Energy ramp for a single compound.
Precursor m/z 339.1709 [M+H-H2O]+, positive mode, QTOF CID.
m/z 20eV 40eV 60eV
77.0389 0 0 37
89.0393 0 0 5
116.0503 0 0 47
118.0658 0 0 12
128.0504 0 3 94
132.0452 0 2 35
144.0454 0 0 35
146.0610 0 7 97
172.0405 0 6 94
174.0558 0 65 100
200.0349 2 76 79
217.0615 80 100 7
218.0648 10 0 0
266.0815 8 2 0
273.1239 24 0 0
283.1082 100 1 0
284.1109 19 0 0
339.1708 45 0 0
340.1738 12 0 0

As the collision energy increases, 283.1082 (C16H15N2O3+) gives way to 174.0558 (C10H8NO2+) as the dominant ion.
FRAGMENTS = 283.1082 C16H15N2O3+; 273.1239 C15H17N2O3+; 217.0615 C11H9N2O3+; 200.0349 C11H6NO3+; 174.0558 C10H8NO2+; 172.0405 C10H6NO2+; 146.0610 C9H8NO+; 144.0454 C9H6NO+
FORMULA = C20H24N2O4
SMILES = CC(C)(C)NC(=O)c1cccc(NC(=O)C2C3C=CC(C3)C2C(=O)O)c1
NAME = 3-{[3-(tert-butylcarbamoyl)phenyl]carbamoyl}bicyclo[2.2.1]hept-5-ene-2-carboxylic acid
